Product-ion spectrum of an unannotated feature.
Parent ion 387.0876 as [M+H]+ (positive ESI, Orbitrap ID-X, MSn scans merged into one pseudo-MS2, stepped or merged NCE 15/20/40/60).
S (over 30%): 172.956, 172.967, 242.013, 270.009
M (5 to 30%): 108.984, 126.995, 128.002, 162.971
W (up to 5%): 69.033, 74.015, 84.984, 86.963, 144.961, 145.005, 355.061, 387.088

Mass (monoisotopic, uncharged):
386.0800
What's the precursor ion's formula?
C17H21Cl2N2O4+
Which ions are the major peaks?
270.009 C12H10Cl2NO2+, 242.013 C11H10Cl2NO+, 172.956 C7H3Cl2O+, 144.961 C6H3Cl2+, 108.984 C6H2Cl+, 74.015 C6H2+
Propose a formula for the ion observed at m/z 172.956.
C7H3Cl2O+
Precursor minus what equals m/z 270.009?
C5H11NO2
Give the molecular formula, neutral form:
C17H20Cl2N2O4
Rings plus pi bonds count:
8
Which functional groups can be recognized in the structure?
ester, amide, methoxy, benzene ring, pyrrolidine, aryl chloride
Compound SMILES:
COC(=O)C(C)CNC(=O)C1CCCN1C(=O)c1cc(Cl)cc(Cl)c1
Assigned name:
methyl 3-{[1-(3,5-dichlorobenzoyl)pyrrolidin-2-yl]formamido}-2-methylpropanoate
